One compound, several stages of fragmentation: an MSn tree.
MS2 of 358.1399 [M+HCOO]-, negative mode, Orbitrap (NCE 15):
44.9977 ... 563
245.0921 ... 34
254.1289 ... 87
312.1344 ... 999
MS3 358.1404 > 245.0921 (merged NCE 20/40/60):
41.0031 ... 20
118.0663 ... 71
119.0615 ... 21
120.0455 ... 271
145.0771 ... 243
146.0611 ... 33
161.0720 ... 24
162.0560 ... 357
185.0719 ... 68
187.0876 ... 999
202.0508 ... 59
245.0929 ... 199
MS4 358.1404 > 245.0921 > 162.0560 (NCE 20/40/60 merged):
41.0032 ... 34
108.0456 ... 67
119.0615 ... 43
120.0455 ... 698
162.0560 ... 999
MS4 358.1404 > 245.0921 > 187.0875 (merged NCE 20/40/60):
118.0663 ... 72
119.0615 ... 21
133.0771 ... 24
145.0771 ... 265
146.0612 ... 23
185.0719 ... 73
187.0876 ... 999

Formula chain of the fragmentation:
C18H20N3O5- -(C5H7NO2)-> C13H13N2O3- -(C4H5NO)-> C9H8NO2-
C18H20N3O5- -(C5H7NO2)-> C13H13N2O3- -(C2H2O2)-> C11H11N2O-
- Best-fit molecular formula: C17H19N3O3
- Molecular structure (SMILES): O=C(COc1ccc2c(c1)NC(=O)CC2)NCCn1cccc1
